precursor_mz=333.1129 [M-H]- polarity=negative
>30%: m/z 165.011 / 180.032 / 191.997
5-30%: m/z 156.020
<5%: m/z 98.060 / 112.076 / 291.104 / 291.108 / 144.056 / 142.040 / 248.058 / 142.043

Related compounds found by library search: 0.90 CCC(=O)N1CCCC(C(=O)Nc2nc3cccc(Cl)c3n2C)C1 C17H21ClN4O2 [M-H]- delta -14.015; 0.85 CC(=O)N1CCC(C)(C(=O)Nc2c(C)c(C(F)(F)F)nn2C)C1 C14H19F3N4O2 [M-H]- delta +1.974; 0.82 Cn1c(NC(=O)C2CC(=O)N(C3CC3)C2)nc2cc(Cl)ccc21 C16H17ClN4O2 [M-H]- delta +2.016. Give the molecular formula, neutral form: C16H19ClN4O2. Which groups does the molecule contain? amide; benzene ring; pyrrolidine; imidazole; aryl chloride. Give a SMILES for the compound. CC(=O)N1CCC(C)(C(=O)Nc2nc3cccc(Cl)c3n2C)C1. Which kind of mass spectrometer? Bruker timsTOF Pro 2. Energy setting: 60 eV. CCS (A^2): 181.7.
